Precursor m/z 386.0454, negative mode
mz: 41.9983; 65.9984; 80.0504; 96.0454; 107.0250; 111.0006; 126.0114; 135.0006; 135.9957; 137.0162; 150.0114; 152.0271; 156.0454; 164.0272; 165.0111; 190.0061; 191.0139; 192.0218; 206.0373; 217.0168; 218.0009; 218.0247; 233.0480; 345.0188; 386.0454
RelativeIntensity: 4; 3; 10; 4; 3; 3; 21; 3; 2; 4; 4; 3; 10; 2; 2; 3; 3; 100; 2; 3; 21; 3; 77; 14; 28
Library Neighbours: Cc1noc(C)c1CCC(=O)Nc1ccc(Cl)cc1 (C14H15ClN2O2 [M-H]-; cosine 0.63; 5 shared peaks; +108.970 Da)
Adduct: [M-H]-
Neutral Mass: 387.0541
Formula: C19H15Cl2N3O2
Fragments: 233.0480 C12H10ClN2O-; 137.0162 C8H6Cl-; 126.0114 C6H5ClN-; 80.0504 C5H6N-; 41.9983 CNO-
Smiles: Cc1cc(C(=CNc2ccc(Cl)cc2)C(=O)Nc2ccc(Cl)cc2)on1
Name: CCMI
Instrument: Orbitrap ID-X, MSn scans merged into one pseudo-MS2
Collision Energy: merged NCE 20/30/40/60
